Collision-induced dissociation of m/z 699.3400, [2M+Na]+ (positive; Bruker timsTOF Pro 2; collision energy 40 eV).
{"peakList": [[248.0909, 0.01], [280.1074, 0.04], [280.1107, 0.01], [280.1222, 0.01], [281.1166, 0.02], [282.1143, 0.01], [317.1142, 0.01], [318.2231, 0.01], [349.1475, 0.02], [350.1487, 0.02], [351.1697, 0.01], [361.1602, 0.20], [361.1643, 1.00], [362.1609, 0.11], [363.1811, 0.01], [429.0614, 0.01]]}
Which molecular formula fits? C19H22N4O2
What's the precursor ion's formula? C38H44N8NaO4+
Which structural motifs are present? amide; benzene ring; piperidine; pyrazole
Resolved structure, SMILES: CC(=O)N1CCc2cc(C(=O)N3CCCC(n4cccn4)C3)ccc21
Compound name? 1-{5-[3-(1H-pyrazol-1-yl)piperidine-1-carbonyl]-2,3-dihydro-1H-indol-1-yl}ethan-1-one
